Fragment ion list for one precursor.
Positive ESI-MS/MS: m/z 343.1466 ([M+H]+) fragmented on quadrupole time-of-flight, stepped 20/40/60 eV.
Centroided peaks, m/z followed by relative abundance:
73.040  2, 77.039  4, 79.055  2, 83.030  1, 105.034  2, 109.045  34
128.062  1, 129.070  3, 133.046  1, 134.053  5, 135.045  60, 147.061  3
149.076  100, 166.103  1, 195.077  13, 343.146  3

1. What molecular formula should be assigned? C19H19FN2O3
2. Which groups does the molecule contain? urea, benzene ring, aryl fluoride
3. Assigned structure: O=C(NCc1ccc2c(c1)OCO2)NC1CCCc2cc(F)ccc21
